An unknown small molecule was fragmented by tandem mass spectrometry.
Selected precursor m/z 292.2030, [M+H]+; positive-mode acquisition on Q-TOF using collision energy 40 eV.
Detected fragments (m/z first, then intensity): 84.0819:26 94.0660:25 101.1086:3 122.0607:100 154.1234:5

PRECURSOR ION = C16H26N3O2+
FRAGMENTS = 154.1234 C9H16NO+, 122.0607 C7H8NO+, 94.0660 C6H8N+, 84.0819 C5H10N+
FORMULA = C16H25N3O2
RDBE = 6
SMILES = Cc1ccc(O)c(CNC2CCN(C(=O)C(C)C)CC2)n1
NAME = 1-(4-{[(3-hydroxy-6-methylpyridin-2-yl)methyl]amino}piperidin-1-yl)-2-methylpropan-1-one
